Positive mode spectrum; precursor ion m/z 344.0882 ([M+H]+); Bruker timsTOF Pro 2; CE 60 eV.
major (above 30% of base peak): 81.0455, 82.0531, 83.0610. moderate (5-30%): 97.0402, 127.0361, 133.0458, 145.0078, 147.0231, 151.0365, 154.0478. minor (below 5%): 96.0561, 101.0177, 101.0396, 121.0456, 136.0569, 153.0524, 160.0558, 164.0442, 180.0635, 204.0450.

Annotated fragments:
154.0478 C8H6F2N+; 151.0365 C9H5F2+; 127.0361 C7H5F2+; 83.0610 C4H7N2+; 82.0531 C4H6N2+
Any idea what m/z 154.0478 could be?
C8H6F2N+
Q: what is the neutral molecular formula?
C14H15F2N3O3S
Predicted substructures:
alcohol; sulfonamide; benzene ring; pyrrolidine; pyrazole; aryl fluoride
What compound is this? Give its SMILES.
Cn1nccc1S(=O)(=O)N1CC(O)CC1c1cc(F)ccc1F
Identified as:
5-(2,5-difluorophenyl)-1-[(1-methyl-1H-pyrazol-5-yl)sulfonyl]pyrrolidin-3-ol
